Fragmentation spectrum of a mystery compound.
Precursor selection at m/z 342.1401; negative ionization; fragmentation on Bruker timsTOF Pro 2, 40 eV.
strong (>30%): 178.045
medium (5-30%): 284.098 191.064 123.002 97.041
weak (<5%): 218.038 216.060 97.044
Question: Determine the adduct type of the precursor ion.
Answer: [M-H]-
Question: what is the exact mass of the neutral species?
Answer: 343.1467
Question: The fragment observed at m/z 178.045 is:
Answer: C8H8N3S-
Question: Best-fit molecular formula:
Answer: C17H21N5OS
Question: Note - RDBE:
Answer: 10
Question: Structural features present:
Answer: thiophene, imidazole, pyrimidine
Question: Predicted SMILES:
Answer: CCc1nc(NC2CCOC2c2nccn2CC)c2ccsc2n1
